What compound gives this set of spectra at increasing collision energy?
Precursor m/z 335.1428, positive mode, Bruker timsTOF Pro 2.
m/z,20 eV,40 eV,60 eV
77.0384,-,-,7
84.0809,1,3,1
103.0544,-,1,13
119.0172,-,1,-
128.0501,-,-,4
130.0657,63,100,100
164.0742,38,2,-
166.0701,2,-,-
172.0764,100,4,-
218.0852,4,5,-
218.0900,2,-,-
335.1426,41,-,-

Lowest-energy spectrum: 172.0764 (C11H10NO+) on top. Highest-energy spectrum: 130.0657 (C9H8N+) on top.
Q: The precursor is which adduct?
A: [M+H]+
Q: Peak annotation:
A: 172.0764 C11H10NO+, 164.0742 C6H14NO2S+, 130.0657 C9H8N+
Q: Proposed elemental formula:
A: C17H22N2O3S
Q: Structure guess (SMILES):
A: CCN(C(=O)CCn1ccc2ccccc21)C1CCS(=O)(=O)C1
Q: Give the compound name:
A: N-(1,1-dioxo-1lambda6-thiolan-3-yl)-N-ethyl-3-(1H-indol-1-yl)propanamide
